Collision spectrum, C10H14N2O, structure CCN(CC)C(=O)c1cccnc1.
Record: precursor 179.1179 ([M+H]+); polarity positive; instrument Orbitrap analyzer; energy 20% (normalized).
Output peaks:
# m/z	Abund
72.0805	0.191
101.0029	0.052
108.0441	0.495
179.1180	1.000
